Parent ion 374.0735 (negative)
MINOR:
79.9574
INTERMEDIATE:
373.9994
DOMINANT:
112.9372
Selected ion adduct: [M+Cl]-. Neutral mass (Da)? 339.1041. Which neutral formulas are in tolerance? C18H17N3O2S (-0.1 ppm), C13H12F3N7O (-4.3 ppm), C19H18NO3P (+4.9 ppm); 37 CHNOPSFCl formulas within 5 ppm. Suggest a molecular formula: C18H17N3O2S. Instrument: Orbitrap ID-X. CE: stepped or merged NCE 15/20/60.
